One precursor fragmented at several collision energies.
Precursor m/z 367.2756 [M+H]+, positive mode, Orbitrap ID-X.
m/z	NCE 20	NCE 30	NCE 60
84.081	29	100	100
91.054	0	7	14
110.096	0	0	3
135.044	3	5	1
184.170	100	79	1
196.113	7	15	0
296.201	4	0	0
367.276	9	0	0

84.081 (C5H10N+) becomes the base peak at high energy, while 184.170 (C11H22NO+) holds that role at low energy.
Which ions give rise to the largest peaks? 196.113 C14H14N+; 184.170 C11H22NO+; 91.054 C7H7+; 84.081 C5H10N+
Molecular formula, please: C24H34N2O
Please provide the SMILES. CC(C)COCC(CN(Cc1ccccc1)c1ccccc1)N1CCCC1
Identify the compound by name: bepridil
